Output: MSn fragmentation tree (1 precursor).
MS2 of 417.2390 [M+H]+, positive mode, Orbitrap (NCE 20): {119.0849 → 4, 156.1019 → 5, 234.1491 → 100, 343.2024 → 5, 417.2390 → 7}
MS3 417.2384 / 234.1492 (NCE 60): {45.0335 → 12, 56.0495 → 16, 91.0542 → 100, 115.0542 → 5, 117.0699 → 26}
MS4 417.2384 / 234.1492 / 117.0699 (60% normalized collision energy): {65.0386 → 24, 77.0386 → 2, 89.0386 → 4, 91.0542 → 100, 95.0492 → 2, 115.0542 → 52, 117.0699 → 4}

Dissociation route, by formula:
C23H33N2O5+, minus C9H13NO3 gives C14H20NO2+, minus C5H11NO2 gives C9H9+
1. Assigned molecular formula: C23H32N2O5
2. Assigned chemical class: Amino acids, peptides, and analogues
3. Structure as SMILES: C(C)OC(=O)C(CCc1ccccc1)NC(C)C(=O)N1C(C(=O)O)CC2CCCC21
4. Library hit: Ramipril (Altace)
